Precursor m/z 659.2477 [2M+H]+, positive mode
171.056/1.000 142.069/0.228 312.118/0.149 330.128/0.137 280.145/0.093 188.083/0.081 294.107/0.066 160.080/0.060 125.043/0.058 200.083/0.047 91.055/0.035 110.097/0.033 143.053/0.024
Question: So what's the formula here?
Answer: C17H19N3O2S
Question: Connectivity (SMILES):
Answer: C12CCC(CCN(C(=O)c3cc(-c4ccccc4)[nH]n3)C1)S2=O
Question: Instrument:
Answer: Bruker timsTOF Pro 2
Question: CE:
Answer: 60 eV
Question: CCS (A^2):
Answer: 242.4
